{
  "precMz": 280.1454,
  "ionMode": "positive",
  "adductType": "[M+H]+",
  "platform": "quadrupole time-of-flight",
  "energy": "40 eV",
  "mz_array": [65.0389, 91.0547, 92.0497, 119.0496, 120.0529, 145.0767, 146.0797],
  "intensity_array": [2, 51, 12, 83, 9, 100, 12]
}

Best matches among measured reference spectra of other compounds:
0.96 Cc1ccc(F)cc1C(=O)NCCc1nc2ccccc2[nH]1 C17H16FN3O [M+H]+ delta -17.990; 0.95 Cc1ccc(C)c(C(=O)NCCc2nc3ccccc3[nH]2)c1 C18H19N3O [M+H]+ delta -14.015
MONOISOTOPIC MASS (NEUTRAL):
279.1372
Determine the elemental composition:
C17H17N3O
Annotate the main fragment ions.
145.0767 C9H9N2+; 119.0496 C8H7O+; 92.0497 C6H6N+; 91.0547 C7H7+
Proposed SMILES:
c1(C)ccc(C(=O)NC(C)c2nc3ccccc3[nH]2)cc1
